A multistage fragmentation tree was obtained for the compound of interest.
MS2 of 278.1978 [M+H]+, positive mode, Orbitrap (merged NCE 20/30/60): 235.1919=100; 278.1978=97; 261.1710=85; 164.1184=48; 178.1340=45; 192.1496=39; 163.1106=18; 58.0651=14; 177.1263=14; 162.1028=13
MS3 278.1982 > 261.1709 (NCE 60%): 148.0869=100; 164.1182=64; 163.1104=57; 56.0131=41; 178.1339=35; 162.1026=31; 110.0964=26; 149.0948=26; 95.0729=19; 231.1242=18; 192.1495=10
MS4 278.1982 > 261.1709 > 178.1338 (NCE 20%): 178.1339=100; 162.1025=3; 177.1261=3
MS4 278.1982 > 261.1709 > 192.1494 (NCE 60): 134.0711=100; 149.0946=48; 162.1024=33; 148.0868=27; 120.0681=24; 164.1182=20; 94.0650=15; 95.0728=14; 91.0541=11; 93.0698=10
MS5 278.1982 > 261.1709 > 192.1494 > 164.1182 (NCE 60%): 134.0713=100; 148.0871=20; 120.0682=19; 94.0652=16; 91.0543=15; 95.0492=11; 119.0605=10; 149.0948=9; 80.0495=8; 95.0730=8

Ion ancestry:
C14H24N5O+ -(H3N)-> C14H21N4O+ -(C4H5NO)-> C10H16N3+
C14H24N5O+ -(H3N)-> C14H21N4O+ -(C3H3NO)-> C11H18N3+ -(C2H4)-> C9H14N3+
Question: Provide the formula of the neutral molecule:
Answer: C14H23N5O
Question: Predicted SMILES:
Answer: CC(C)(C)c1ccnc(N2CCCN(C(N)=O)CC2)n1
